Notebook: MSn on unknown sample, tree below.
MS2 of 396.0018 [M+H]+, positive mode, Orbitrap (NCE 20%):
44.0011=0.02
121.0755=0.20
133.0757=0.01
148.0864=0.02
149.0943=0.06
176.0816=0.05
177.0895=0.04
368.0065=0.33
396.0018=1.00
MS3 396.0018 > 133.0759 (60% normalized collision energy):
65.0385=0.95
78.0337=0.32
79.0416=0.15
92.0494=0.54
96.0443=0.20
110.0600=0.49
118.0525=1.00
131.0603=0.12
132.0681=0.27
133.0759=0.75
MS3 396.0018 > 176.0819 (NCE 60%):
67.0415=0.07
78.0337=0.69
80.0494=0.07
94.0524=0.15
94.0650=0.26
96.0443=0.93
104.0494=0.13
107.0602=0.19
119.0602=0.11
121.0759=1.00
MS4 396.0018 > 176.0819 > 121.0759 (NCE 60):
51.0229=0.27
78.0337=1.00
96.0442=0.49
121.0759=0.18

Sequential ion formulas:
C15H15BrN3O3S+ -(C7H6BrNO3S)-> C8H9N2+
C15H15BrN3O3S+ -(C6H5BrO2S)-> C9H10N3O+ -(C2HNO)-> C7H9N2+
Formula: C15H14BrN3O3S
Smiles: O=C1CN(S(=O)(=O)c2ccc(Br)cc2)CCN1c1ccccn1
